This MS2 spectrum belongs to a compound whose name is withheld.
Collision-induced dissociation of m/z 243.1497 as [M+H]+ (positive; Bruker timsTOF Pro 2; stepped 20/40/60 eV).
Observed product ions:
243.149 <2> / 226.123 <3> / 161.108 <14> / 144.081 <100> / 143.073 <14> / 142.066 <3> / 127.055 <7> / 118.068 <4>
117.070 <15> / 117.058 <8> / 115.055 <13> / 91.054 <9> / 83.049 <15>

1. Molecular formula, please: C15H18N2O
2. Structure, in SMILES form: CC1CC1C(=O)NCCc1ccc2[nH]ccc2c1
3. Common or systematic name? N-[2-(1H-indol-5-yl)ethyl]-2-methylcyclopropane-1-carboxamide
